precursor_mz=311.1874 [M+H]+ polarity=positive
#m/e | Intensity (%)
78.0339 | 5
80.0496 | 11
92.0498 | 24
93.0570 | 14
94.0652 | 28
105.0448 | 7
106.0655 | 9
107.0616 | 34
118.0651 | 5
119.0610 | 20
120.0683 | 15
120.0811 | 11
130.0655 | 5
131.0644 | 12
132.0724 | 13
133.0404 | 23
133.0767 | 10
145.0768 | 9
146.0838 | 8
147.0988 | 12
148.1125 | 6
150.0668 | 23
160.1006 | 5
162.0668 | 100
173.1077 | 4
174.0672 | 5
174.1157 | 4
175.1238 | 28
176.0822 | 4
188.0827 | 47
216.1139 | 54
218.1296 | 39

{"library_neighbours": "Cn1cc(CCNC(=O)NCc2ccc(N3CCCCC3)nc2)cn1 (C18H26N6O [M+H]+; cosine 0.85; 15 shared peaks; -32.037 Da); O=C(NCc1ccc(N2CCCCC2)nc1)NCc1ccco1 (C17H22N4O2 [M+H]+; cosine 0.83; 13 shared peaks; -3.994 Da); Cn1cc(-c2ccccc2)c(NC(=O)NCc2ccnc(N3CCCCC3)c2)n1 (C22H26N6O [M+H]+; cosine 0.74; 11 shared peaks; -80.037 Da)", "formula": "C18H22N4O", "fragments": "218.1296 C12H16N3O+; 216.1139 C12H14N3O+; 188.0827 C10H10N3O+; 175.1238 C11H15N2+; 162.0668 C8H8N3O+; 107.0616 C6H7N2+; 94.0652 C6H8N+; 92.0498 C6H6N+", "smiles": "Cc1cccc(C(=O)NCc2ccc(N3CCCCC3)nc2)n1", "instrument": "Bruker timsTOF Pro 2", "collision_energy": "60 eV", "ccs": "184.7"}
